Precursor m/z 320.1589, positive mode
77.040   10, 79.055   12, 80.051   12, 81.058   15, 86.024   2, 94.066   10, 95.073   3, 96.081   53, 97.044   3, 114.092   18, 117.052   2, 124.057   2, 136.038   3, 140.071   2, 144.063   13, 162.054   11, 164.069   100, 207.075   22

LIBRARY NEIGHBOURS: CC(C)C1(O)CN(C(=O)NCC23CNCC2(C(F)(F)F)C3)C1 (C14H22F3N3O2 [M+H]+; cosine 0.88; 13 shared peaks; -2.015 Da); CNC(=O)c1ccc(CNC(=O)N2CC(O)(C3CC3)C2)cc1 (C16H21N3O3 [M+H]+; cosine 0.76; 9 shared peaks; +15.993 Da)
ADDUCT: [M+H]+
CANDIDATE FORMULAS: C12H25F3NO3P (-2.5 ppm), C14H20F3N3O2 (+2.7 ppm), C12H17N9O2 (+3.5 ppm), C8H23ClFN7O3 (-5.9 ppm), C14H26ClN3OS (+9.8 ppm); 31 CHNOPSFCl formulas within 10 ppm
FORMULA: C14H20F3N3O2
FRAGMENTS: 207.075 C8H10F3N2O+; 164.069 C7H9F3N+; 96.081 C6H10N+
SMILES: O=C(NCC12CNCC1(C(F)(F)F)C2)N1CC(O)(C2CC2)C1
INSTRUMENT: Bruker timsTOF Pro 2
COLLISION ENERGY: 40 eV
CCS: 170.2
